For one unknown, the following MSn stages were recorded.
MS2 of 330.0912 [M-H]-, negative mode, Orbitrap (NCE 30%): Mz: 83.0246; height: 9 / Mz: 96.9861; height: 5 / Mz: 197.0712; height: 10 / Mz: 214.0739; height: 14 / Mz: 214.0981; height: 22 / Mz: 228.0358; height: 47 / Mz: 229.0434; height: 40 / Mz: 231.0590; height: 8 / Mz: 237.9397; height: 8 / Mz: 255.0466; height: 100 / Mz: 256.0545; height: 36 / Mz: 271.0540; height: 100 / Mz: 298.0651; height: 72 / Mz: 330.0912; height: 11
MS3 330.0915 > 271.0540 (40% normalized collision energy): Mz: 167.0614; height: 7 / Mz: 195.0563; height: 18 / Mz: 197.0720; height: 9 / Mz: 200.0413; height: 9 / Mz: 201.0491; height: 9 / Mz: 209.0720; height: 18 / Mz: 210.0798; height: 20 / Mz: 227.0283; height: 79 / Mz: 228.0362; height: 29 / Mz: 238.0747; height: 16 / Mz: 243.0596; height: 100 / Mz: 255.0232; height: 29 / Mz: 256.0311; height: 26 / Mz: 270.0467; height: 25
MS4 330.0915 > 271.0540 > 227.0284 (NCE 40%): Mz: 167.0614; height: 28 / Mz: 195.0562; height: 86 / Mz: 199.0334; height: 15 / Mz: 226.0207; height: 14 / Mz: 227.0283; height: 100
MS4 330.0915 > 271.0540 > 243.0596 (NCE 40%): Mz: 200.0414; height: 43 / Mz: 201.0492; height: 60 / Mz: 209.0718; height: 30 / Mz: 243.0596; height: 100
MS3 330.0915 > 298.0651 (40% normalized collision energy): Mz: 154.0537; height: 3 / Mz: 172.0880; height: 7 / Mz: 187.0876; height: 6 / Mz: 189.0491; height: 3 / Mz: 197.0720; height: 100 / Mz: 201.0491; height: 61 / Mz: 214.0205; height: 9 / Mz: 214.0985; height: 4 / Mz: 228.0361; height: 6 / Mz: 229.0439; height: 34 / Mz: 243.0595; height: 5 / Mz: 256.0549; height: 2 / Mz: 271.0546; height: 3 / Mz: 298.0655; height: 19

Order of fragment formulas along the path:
C16H16N3O3S- -(C2H5NO)-> C14H11N2O2S- -(C2H4O)-> C12H7N2OS-
C16H16N3O3S- -(C2H5NO)-> C14H11N2O2S- -(CO)-> C13H11N2OS-
C16H16N3O3S- -(CH4O)-> C15H12N3O2S-
1. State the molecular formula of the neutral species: C16H17N3O3S
2. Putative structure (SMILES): COc1cccc2c1N(C(=O)c1csc(NC(C)=O)n1)CCC2
